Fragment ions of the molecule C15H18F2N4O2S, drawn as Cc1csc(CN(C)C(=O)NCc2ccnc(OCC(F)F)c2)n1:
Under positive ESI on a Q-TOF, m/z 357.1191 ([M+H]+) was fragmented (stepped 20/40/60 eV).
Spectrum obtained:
strong (>30%): 143.064 112.022 [C5H6NS+] 100.022
weak (<5%): 357.120 [C15H19F2N4O2S+] 72.004
